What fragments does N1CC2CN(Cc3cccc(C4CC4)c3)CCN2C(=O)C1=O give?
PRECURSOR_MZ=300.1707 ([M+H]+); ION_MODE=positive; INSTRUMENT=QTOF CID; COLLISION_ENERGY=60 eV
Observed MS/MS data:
Mass|Rel. Int.|Ion
91.055|1.00|C7H7+
116.062|0.66|C9H8+
115.054|0.61|C9H7+
131.086|0.19|C10H11+
128.062|0.17|C10H8+
129.070|0.16|C10H9+
103.054|0.07|C8H7+
127.055|0.06|C10H7+
77.039|0.05|C6H5+
105.070|0.04|C8H9+
89.039|0.03|C7H5+
